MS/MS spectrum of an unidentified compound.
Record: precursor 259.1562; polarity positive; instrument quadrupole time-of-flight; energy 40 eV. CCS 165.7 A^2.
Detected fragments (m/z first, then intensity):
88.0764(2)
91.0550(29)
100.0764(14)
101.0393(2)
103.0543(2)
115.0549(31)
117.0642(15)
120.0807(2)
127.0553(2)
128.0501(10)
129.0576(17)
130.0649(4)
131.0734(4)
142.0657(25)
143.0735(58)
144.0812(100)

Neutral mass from [M+H]+: 259.1562 - 1.0073 = 258.1489 Da.
Of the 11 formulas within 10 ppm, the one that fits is C14H18N4O (+3.3 ppm, RDBE 8).
With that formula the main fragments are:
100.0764 C5H10NO+, loss of C9H9N3; methylene-morpholinium
91.0550 C7H7+, loss of C7H12N4O
Output: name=4-{[1-(4-methylphenyl)-1H-1,2,3-triazol-4-yl]methyl}morpholine; formula=C14H18N4O; smiles=n1nc(CN2CCOCC2)cn1-c1ccc(C)cc1
